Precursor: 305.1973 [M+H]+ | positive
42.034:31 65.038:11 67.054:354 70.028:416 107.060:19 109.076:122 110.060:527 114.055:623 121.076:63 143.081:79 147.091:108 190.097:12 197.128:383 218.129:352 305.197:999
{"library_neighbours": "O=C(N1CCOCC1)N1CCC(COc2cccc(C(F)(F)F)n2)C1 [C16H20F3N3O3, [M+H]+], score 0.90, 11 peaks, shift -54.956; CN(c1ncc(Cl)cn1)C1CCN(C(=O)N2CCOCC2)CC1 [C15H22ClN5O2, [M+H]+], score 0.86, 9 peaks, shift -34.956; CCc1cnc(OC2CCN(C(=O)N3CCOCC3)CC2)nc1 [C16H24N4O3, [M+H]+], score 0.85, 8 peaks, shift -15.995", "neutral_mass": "304.1899", "candidate_formulas": "C16H24N4O2 (+0.3 ppm), C16H32OS2 (+1.9 ppm), C9H24N10S (-1.9 ppm), C11H24F4N4O (+4.6 ppm), C15H28O6 (+4.7 ppm); 7 CHNOPSFCl formulas within 5 ppm", "formula": "C16H24N4O2", "fragments": "197.128 C10H17N2O2+, 114.055 C5H8NO2+, 110.060 C6H8NO+, 70.028 C3H4NO+, 67.054 C5H7+", "smiles": "CN(c1ccccn1)C1CCN(C(=O)N2CCOCC2)CC1", "instrument": "Orbitrap ID-X", "collision_energy": "NCE 20/30/60 merged"}
